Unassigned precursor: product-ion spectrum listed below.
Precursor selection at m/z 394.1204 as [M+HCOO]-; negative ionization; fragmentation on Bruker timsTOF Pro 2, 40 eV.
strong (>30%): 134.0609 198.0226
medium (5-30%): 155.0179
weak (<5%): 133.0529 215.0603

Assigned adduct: [M+HCOO]-. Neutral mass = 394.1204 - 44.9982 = 349.1222 Da.
Elemental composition C15H19N5O3S (+3.8 ppm, RDBE 9), picked from 76 formulas within 10 ppm.
Main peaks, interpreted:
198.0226 C8H8NO3S-, loss of C8H12N4O2
155.0179 C7H7O2S-, loss of C9H13N5O3
134.0609 C8H8NO-, loss of C8H12N4O4S
Compound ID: 2-methyl-5-{[2-(4-methyl-4H-1,2,4-triazol-3-yl)pyrrolidin-1-yl]sulfonyl}benzamide; molecular formula C15H19N5O3S; SMILES C1(c2nncn2C)CCCN1S(=O)(=O)c1ccc(C)c(C(N)=O)c1
